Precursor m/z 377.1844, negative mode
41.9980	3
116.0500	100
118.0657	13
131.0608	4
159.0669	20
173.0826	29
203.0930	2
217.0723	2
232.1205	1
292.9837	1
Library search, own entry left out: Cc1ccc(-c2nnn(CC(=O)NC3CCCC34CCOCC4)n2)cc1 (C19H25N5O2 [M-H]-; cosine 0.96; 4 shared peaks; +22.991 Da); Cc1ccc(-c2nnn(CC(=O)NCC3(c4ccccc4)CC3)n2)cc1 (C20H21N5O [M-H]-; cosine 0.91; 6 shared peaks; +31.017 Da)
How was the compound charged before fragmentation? [M-H]-
Calculate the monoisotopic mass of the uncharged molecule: 378.1917
Candidate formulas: C19H22N8O (+0.1 ppm), C9H28F2N10S2 (+2.3 ppm), C23H29ClF2 (-2.4 ppm); 29 CHNOPSFCl formulas within 5 ppm
Q: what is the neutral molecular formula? C19H22N8O
What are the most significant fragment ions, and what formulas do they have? 173.0826 C9H9N4-, 159.0669 C8H7N4-, 131.0608 C8H7N2-
Translate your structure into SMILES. C1(NC(=O)Cn2nnc(-c3ccc(C)cc3)n2)CCCN(c2cccnn2)C1
Instrument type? Orbitrap ID-X
Energy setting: NCE 30
